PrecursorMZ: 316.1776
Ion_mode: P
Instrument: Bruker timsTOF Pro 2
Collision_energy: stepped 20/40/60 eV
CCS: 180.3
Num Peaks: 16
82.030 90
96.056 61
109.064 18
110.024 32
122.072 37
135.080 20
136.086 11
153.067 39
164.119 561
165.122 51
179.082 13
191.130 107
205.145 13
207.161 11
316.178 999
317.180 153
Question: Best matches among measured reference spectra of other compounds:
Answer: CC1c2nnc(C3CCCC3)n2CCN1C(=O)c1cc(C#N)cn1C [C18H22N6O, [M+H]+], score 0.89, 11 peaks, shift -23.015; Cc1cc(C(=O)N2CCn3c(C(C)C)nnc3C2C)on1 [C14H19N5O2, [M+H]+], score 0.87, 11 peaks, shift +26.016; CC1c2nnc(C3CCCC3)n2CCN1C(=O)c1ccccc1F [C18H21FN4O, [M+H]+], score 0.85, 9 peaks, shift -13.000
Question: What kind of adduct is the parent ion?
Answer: [M+H]+
Question: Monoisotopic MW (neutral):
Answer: 315.1695
Question: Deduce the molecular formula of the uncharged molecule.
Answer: C16H21N5O2
Question: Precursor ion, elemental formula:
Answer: C16H22N5O2+
Question: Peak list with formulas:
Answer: 191.130 C10H15N4+, 164.119 C9H14N3+, 82.030 C4H4NO+
Question: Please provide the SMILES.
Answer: Cc1cc(C(=O)N2CCn3c(C4CCCC4)nnc3C2C)on1
